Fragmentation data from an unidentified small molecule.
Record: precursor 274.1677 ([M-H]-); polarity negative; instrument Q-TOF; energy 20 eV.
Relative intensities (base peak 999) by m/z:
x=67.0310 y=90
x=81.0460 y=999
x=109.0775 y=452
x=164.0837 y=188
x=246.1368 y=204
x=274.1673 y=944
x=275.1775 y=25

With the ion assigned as [M-H]-, the free molecule has mass 274.1677 + 1.0073 = 275.1750.
There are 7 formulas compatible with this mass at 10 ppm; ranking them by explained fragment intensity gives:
C14H21N5O +1.3 ppm, 94%
C11H22FN5O2 -2.8 ppm, 79%
C12H26N3O2P -4.7 ppm, 74%
C13H26ClN3O -5.3 ppm, 74%
C14H29NS2 +3.0 ppm, 10%
Top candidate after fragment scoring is C14H21N5O at +1.3 ppm with RDBE 7.
Which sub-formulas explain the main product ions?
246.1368 C12H16N5O-, loss of ethylene (C2H4)
164.0837 C8H10N3O-, loss of C6H10N2
109.0775 C6H9N2-, loss of C8H11N3O
81.0460 C4H5N2-, loss of C10H15N3O
67.0310 C3H3N2-, loss of C11H17N3O
Parts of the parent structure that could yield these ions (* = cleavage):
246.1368 *n1nc(C)cc1C(=O)NCC(C)Cn1cccn1
81.0460 *Cn1cccn1
67.0310 *n1cccn1
What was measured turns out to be CCn1nc(C)cc1C(=O)NCC(C)Cn1cccn1, i.e. C14H21N5O.
